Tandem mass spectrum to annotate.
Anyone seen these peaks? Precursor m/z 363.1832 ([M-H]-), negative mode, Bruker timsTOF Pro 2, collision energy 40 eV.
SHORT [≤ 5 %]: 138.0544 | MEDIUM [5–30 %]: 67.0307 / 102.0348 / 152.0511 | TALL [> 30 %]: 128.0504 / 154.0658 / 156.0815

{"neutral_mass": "364.1899", "precursor_ion": "C21H23N4O2-", "formula": "C21H24N4O2", "groups": "amide, alcohol, nitrile, benzene ring, imidazole", "smiles": "N#Cc1cccc(C2(C(=O)NC3CC(Cn4ccnc4)CC3O)CCC2)c1", "name": "rac-1-(3-cyanophenyl)-N-[(1R,2R)-2-hydroxy-4-[(1H-imidazol-1-yl)methyl]cyclopentyl]cyclobutane-1-carboxamide"}
